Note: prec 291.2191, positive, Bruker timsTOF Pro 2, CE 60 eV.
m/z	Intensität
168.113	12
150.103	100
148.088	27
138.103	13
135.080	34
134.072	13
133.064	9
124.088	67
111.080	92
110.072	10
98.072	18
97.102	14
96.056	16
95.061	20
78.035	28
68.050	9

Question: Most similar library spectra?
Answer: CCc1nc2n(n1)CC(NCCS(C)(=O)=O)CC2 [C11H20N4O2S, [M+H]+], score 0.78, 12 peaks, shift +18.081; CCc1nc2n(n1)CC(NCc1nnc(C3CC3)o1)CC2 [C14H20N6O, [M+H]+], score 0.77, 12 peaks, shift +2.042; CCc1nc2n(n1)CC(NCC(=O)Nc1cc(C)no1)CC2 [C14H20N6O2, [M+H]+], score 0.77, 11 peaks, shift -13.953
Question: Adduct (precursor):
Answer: [M+H]+
Question: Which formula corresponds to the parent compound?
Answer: C16H26N4O
Question: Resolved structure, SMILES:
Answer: CCc1nc2n(n1)CC(NC(=O)C1CCCCC1C)CC2
Question: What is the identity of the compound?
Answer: N-{2-ethyl-5H,6H,7H,8H-[1,2,4]triazolo[1,5-a]pyridin-6-yl}-2-methylcyclohexane-1-carboxamide
